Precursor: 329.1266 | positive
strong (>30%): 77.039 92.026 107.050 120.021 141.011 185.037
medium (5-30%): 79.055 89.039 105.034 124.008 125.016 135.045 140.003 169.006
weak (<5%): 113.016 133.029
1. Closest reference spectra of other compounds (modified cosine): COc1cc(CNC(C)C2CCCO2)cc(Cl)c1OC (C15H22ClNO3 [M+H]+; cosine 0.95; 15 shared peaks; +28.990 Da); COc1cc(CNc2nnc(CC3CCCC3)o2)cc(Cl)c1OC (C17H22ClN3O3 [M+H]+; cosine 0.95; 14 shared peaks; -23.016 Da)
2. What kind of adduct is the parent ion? [M+H]+
3. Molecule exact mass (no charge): 328.1190
4. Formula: C15H21ClN2O4
5. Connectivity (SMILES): COc1cc(CN2CCOC(C)C2C(N)=O)cc(Cl)c1OC
6. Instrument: Bruker timsTOF Pro 2
7. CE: 60 eV
8. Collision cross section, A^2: 176.7
